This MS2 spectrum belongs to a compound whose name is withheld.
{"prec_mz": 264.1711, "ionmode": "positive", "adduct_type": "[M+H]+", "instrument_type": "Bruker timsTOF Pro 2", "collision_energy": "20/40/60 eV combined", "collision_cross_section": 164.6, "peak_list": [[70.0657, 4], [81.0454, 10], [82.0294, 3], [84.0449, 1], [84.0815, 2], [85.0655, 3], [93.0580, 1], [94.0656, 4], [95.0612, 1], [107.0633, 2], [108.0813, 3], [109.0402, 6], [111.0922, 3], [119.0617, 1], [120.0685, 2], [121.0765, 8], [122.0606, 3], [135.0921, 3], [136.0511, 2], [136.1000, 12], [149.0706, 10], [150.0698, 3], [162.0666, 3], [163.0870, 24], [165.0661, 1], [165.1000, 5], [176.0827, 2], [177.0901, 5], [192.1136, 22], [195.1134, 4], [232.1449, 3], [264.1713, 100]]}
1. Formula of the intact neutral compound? C14H21N3O2
2. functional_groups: amide, methoxy, pyrimidine
3. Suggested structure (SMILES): c1(C(=O)N2CCC2COC)cnc(C(C)(C)C)nc1
